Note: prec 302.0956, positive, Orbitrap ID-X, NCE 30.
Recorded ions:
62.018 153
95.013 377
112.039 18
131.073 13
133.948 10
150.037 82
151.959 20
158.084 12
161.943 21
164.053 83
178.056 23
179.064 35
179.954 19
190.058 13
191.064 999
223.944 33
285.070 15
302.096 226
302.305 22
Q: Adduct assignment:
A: [M+H]+
Q: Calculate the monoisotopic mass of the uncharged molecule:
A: 301.0885
Q: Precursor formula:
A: C15H16N3O2S+
Q: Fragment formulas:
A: 191.064 C10H11N2S+, 179.064 C9H11N2S+, 95.013 C5H3O2+
Q: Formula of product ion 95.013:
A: C5H3O2+
Q: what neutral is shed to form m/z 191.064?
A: C5H5NO2
Q: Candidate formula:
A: C15H15N3O2S
Q: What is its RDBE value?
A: 10
Q: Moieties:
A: amide, furan, thiophene, pyrazole
Q: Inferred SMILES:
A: Cn1cc(-c2ccc(CCNC(=O)c3ccoc3)s2)cn1
